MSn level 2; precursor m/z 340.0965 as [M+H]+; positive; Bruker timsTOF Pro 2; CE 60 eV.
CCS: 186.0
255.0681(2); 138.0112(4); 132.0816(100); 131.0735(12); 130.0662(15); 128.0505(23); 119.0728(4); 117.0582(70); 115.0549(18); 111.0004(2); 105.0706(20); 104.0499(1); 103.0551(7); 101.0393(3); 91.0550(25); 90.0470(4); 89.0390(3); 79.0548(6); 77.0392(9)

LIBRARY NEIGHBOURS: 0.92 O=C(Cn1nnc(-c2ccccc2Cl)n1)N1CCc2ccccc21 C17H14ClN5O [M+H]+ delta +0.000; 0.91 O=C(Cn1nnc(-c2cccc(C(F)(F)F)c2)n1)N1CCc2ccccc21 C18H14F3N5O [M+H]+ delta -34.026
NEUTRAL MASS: 339.0887
FORMULA: C17H14ClN5O
PRECURSOR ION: C17H15ClN5O+
DIAGNOSTIC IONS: 91.0550 = benzyl/tropylium, 77.0392 = phenyl
SMILES: O=C(Cn1nnc(-c2cccc(Cl)c2)n1)N1CCc2ccccc21
